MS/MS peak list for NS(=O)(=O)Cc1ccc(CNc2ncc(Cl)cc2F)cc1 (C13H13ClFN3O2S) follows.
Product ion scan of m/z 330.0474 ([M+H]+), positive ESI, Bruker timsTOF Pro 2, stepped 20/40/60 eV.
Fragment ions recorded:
78.047[0.081]
91.055[0.104]
103.055[0.140]
104.063[0.848]
119.050[0.083]
119.073[0.057]
129.986[0.087]
147.012[0.038]
156.997[0.053]
159.012[0.139]
184.043[0.449]
249.059[1.000]
330.048[0.492]
